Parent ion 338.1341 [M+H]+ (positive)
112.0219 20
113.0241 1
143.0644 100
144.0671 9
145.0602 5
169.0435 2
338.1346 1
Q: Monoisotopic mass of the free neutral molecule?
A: 337.1260
Q: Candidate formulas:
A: C16H20FN3O2S (+2.4 ppm), C12H20FN3O7 (-5.1 ppm), C11H23N5O3S2 (+7.7 ppm); 59 CHNOPSFCl formulas within 10 ppm
Q: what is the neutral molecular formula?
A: C16H20FN3O2S
Q: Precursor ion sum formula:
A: C16H21FN3O2S+
Q: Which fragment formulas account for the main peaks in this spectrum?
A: 112.0219 C5H6NS+
Q: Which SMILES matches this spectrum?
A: Cc1nc(CN(C)C(=O)NC(C)COc2ccccc2F)cs1
Q: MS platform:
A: Bruker timsTOF Pro 2
Q: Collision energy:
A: 20 eV
Q: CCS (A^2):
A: 175.1
